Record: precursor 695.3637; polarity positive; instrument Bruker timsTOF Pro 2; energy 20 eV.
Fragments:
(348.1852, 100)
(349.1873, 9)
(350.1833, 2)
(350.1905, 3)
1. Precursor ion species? [2M+H]+
2. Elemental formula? C17H25N5OS
3. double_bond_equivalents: 8
4. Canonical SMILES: Cc1nc(CC(C)C)c(NC(=O)N2CCC(c3c[nH]cn3)CC2)s1
